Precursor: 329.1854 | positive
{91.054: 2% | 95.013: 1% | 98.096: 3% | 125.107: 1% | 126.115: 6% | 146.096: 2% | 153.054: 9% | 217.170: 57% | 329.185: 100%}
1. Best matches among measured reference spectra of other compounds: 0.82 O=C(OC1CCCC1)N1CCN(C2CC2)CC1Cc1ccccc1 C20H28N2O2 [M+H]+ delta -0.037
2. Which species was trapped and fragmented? [M+H]+
3. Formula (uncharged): C19H24N2O3
4. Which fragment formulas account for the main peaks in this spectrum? 217.170 C14H21N2+; 153.054 C8H9O3+; 126.115 C7H14N2+
5. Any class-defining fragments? 91.054 = benzyl/tropylium
6. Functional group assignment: ester; tertiary amine; benzene ring; piperazine; furan
7. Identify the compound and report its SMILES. CC(CN1CCN(Cc2ccccc2)CC1)OC(=O)c1ccco1
8. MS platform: Orbitrap ID-X
9. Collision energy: NCE 20%
